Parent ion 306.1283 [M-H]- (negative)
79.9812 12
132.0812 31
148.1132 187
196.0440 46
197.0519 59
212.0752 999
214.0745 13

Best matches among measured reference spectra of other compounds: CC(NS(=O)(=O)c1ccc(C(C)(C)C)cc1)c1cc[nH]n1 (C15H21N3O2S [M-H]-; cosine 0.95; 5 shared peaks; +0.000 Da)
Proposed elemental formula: C15H21N3O2S
Key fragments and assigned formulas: 212.0752 C10H14NO2S-, 197.0519 C9H11NO2S-, 196.0440 C9H10NO2S-
Enter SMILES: CC(NS(=O)(=O)c1ccc(C(C)(C)C)cc1)c1ncc[nH]1
Instrument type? Bruker timsTOF Pro 2
Collision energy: 40 eV
CCS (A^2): 177.1
